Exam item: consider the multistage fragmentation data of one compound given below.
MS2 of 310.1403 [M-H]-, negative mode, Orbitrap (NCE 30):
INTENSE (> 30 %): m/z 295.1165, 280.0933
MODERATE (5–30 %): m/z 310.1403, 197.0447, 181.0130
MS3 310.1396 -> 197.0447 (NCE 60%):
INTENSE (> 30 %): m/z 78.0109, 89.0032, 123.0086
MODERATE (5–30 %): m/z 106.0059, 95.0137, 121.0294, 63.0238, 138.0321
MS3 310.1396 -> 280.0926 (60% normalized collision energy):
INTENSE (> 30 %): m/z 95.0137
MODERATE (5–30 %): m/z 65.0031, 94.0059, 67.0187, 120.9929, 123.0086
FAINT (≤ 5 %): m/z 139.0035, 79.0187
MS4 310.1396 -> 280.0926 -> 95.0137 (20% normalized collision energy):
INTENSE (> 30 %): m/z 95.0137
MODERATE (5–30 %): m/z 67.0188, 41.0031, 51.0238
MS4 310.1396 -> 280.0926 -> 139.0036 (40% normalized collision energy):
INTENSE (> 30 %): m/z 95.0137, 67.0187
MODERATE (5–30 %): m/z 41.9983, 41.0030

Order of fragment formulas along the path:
C14H20N3O5- -(C5H11N3)-> C9H9O5-
C14H20N3O5- -(C2H6)-> C12H14N3O5-
1. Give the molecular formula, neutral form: C14H21N3O5
2. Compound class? Benzenoids > Benzene and substituted derivatives > Benzoic acids and derivatives
3. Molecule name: Leonurine
4. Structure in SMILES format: COc1cc(C(=O)OCCCCN=C(N)N)cc(OC)c1O
